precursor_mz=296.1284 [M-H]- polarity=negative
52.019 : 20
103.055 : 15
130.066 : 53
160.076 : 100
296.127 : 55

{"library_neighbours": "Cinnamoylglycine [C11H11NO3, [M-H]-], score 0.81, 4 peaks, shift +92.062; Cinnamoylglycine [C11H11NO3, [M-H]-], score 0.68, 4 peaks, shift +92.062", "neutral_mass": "297.1365", "formula": "C18H19NO3", "fragments": "160.076 C10H10NO-, 130.066 C9H8N-, 103.055 C8H7-, 52.019 C3H2N-", "rdbe": "10", "class": "Phenylpropanoids and polyketides > Cinnamic acids and derivatives > Cinnamic acid amides", "name": "(-)-aegeline", "smiles": "COc1ccc(C(O)CNC(=O)C=Cc2ccccc2)cc1", "reported_from": "Aegle marmelos, Zanthoxylum coriaceum, Zanthoxylum acuminatum", "instrument": "Orbitrap ID-X, MSn scans merged into one pseudo-MS2", "collision_energy": "NCE 20/30/40/60 merged"}
